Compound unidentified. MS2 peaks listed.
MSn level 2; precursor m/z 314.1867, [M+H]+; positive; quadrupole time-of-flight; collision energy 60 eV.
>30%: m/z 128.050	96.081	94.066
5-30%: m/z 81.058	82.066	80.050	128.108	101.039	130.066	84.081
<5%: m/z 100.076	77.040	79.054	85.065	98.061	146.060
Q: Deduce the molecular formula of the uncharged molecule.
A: C18H23N3O2
Q: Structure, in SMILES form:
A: c1cnc(C(=O)N(C)CC2CC(OC)CN2C)c2ccccc12
